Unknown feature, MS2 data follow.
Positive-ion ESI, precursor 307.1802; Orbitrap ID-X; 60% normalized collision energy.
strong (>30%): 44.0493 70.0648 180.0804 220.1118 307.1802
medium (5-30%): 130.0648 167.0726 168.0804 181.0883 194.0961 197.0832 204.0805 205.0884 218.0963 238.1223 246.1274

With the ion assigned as [M+H]+, the free molecule has mass 307.1802 - 1.0073 = 306.1729.
Formula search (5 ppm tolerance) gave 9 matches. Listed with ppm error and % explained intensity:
C20H22N2O -0.9 ppm, 100%
C12H26N4O3S +1.2 ppm, 85%
C13H19FN8 +4.1 ppm, 80%
Chosen: C20H22N2O. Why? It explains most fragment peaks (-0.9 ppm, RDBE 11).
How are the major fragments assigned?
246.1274 C18H16N+, loss of C2H7NO
238.1223 C16H16NO+, loss of C4H7N
220.1118 C16H14N+, loss of C4H9NO
205.0884 C15H11N+, loss of C5H12NO
197.0832 C13H11NO+, loss of C7H12N
181.0883 C13H11N+, loss of C7H12NO
180.0804 C13H10N+, loss of C7H13NO
167.0726 C12H9N+, loss of C8H14NO
44.0493 C2H6N+, loss of C18H17NO
How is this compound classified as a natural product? Alkaloids; Tryptophan alkaloids
Reference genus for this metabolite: Gelsemium
Identification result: Koumine (C20H22N2O) with SMILES C=CC12CN(C)C3CC14C(=Nc1ccccc14)C1CC2C3CO1.
